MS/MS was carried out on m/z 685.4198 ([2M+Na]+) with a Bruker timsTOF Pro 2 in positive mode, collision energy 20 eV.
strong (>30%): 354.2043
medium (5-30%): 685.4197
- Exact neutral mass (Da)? 331.2147
- Composition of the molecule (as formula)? C20H29NO3
- Assign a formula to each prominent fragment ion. 354.2043 C20H29NNaO3+
